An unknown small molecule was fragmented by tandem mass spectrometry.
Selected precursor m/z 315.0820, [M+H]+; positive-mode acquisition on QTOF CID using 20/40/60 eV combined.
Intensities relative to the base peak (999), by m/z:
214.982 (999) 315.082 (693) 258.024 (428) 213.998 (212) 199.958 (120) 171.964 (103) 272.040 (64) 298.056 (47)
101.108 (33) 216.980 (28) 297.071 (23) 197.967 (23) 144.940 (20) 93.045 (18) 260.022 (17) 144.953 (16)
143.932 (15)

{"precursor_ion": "C12H20BrN4O+", "formula": "C12H19BrN4O", "rdbe": "5", "groups": "amide; secondary amine; piperazine; pyrazole; aryl bromide", "smiles": "CC(C)c1n[nH]c(C(=O)N2CCNCC2C)c1Br"}
